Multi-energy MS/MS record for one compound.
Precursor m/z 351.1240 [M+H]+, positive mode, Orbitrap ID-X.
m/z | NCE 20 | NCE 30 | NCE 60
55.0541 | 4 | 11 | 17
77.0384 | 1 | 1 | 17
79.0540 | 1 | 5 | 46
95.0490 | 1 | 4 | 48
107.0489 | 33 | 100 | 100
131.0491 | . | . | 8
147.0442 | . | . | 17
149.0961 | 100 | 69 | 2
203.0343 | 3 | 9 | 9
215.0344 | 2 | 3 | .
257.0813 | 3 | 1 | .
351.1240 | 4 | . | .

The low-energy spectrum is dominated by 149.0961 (C10H13O+), the high-energy spectrum by 107.0489 (C7H7O+).
What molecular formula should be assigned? C21H18O5. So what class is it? Furanocoumarins. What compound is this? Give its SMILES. O=c1ccc2c(OCCCCOc3ccccc3)c3ccoc3cc2o1. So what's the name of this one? 5-(4-Phenoxybutoxy)psoralen.
